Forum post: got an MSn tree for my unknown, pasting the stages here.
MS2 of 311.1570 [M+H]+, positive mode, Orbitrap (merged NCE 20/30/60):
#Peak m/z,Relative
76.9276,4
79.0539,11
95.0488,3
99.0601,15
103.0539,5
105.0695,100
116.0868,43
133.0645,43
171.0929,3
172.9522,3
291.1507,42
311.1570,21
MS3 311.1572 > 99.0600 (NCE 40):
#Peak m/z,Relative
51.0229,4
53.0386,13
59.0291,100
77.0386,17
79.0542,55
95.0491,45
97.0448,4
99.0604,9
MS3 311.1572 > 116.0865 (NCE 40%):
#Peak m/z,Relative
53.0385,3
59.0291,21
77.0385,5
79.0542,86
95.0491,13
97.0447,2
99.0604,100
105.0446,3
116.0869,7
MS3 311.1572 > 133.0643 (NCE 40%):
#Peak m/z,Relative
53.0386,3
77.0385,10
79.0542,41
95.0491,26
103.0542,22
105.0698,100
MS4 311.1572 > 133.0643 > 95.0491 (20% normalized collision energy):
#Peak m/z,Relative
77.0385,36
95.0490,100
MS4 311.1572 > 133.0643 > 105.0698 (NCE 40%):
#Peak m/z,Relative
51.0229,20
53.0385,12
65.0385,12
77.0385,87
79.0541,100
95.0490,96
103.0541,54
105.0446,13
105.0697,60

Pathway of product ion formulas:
C16H21F2N2O2+ -(C10H13FN2O2)-> C6H8F+
C16H21F2N2O2+ -(C10H10FNO2)-> C6H11FN+
C16H21F2N2O2+ -(C7H12F2N2O)-> C9H9O+ -(C3H2)-> C6H7O+
C16H21F2N2O2+ -(C7H12F2N2O)-> C9H9O+ -(CO)-> C8H9+
Molecular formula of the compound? C16H20F2N2O2
Connectivity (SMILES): O=C(NCc1ccc2c(c1)COC2)NC1CCC(F)(F)CC1
